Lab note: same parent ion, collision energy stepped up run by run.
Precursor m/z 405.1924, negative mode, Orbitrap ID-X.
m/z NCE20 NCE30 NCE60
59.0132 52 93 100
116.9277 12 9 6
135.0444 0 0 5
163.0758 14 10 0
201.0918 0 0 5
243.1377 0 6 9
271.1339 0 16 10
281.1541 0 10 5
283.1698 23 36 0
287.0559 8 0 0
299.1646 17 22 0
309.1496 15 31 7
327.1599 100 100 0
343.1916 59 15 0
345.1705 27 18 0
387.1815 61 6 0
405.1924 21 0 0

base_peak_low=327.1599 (C20H23O4-); base_peak_high=59.0132 (C2H3O2-)
Q: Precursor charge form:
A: [M-H]-
Q: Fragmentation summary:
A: 387.1815 C22H27O6-, 345.1705 C20H25O5-, 343.1916 C21H27O4-, 327.1599 C20H23O4-, 309.1496 C20H21O3-, 299.1646 C19H23O3-, 283.1698 C19H23O2-, 281.1541 C19H21O2-
Q: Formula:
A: C22H30O7
Q: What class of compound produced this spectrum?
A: Lipids and lipid-like molecules > Prenol lipids
Q: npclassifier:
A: Terpenoids; Diterpenoids
Q: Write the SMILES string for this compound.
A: C=C1C(=O)C23C(O)C1CCC2C12COC3(O)C(O)C1C(C)(C)CCC2OC(C)=O
Q: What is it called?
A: Lasiokaurin
Q: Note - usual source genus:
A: Isodon
